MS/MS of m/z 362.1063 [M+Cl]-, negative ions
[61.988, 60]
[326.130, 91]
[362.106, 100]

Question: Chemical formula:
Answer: C18H18FN3O2
Question: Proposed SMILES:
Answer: C(=O)(Nc1ccc(F)c(C(N)=O)c1)NC1(Cc2ccccc2)CC1
Question: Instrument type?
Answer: Orbitrap ID-X
Question: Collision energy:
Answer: 15% (normalized)
